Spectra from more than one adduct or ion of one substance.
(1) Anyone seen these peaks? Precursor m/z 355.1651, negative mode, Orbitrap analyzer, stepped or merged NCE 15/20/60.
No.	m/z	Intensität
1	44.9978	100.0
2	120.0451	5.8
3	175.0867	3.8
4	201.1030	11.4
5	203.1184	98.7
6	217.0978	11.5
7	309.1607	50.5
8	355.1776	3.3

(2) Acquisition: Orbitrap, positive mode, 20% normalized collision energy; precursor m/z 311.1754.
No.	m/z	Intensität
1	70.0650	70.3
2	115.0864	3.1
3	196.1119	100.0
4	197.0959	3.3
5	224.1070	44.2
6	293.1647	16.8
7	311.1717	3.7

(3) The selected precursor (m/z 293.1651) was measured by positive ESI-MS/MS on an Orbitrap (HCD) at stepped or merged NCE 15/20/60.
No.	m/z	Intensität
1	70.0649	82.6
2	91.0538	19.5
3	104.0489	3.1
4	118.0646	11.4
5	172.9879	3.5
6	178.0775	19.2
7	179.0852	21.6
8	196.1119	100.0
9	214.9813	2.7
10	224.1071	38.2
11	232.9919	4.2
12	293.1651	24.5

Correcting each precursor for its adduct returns 310.1669 from 355.1651 as [M+HCOO]-; 310.1681 from 311.1754 as [M+H]+; 310.1684 from 293.1651 as [M+H-H2O]+.
1. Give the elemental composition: C19H22N2O2
2. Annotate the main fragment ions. from the [M+H]+ precursor, 293.1647 C19H21N2O+, 224.1070 C15H14NO+, 197.0959 C14H13O+, 196.1119 C14H14N+, 70.0650 C4H8N+
3. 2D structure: O=C(NC(c1ccccc1)C(O)c1ccccc1)C1CCCN1
